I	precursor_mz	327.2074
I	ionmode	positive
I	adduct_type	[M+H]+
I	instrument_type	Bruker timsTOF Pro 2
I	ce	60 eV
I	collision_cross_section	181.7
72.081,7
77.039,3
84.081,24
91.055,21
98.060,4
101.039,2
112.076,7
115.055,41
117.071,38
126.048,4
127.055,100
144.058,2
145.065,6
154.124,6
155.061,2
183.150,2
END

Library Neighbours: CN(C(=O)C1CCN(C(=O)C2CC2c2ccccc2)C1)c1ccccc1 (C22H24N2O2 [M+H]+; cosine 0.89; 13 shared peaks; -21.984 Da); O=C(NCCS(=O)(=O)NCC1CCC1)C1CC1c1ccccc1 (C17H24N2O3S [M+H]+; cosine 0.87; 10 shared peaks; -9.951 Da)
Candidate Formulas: C15H29F3N2S (-0.7 ppm), C14H32Cl2N4 (-0.9 ppm), C12H28ClFN6O (+1.3 ppm), C17H27FN2O3 (-1.4 ppm), C20H26N2O2 (+2.1 ppm); 27 CHNOPSFCl formulas within 10 ppm
Formula: C20H26N2O2
Precursor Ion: C20H27N2O2+
Groups: amide; benzene ring; piperidine; pyrrolidine
Smiles: O=C(C1CCCN(C(=O)C2CC2c2ccccc2)C1)N1CCCC1
